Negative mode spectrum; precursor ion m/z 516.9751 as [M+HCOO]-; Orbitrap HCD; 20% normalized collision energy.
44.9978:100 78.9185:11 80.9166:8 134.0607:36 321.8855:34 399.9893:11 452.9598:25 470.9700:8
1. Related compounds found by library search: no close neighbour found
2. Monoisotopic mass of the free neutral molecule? 471.9786
3. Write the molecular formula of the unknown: C21H18Br2N2O
4. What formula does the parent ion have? C22H19Br2N2O3-
5. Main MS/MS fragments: 470.9700 C21H17Br2N2O-; 452.9598 C21H15Br2N2-; 321.8855 C12H6Br2N-; 134.0607 C8H8NO-; 78.9185 Br-
6. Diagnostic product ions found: 78.9185 = bromide
7. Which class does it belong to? Benzenoids > Benzene and substituted derivatives > Biphenyls and derivatives
8. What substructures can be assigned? alcohol; aniline nitrogen; benzene ring; indole; aryl bromide
9. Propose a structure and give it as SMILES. OC(CNc1ccccc1)Cn1c2ccc(Br)cc2c2cc(Br)ccc21
10. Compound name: P7C3
